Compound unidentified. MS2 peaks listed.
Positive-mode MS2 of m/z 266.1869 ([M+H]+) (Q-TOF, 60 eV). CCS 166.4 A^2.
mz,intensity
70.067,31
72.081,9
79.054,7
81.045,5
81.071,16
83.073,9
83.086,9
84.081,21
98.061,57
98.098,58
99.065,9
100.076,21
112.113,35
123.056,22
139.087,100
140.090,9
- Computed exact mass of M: 265.1790
- What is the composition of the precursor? C14H24N3O2+
- List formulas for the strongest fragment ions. 139.087 C7H11N2O+, 123.056 C6H7N2O+, 112.113 C7H14N+, 100.076 C5H10NO+, 98.098 C6H12N+, 98.061 C5H8NO+, 84.081 C5H10N+, 70.067 C4H8N+
- How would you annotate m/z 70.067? C4H8N+
- Seeing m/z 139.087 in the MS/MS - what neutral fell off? C7H13NO
- Identify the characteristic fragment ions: 84.081 = tetrahydropyridinium (piperidine type)
- Molecular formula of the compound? C14H23N3O2
- Index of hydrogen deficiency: 5
- Which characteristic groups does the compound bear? amide, aniline nitrogen, piperidine
- Assigned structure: Cc1noc(C)c1N(C)CC(=O)N1CCCCC1C
